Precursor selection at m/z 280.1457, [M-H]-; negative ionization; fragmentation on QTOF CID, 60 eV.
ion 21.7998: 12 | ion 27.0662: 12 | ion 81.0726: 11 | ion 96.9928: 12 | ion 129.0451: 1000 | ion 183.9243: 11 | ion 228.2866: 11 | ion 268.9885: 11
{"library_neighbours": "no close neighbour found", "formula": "C17H19N3O", "rdbe": "10", "smiles": "O=C(NC1CC12CCCCC2)c1ccnc2ccncc12"}
